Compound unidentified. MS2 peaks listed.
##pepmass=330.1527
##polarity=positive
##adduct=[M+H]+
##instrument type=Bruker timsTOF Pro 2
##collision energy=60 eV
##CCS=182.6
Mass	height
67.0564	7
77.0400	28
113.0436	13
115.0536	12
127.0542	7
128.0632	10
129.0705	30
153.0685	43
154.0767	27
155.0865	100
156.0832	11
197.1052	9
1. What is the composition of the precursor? C19H24NO2S+
2. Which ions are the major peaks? 156.0832 C8H14NS+; 154.0767 C12H10+; 153.0685 C12H9+; 129.0705 C10H9+; 77.0400 C6H5+
3. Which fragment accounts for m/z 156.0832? C8H14NS+
4. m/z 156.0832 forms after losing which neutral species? C11H10O2
5. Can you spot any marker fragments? 77.0400 = phenyl
6. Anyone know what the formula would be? C19H23NO2S
7. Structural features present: amide; alcohol; thioether; benzene ring
8. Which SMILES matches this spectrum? CC(C(=O)NCC1(O)CCSCC1)c1ccc2ccccc2c1
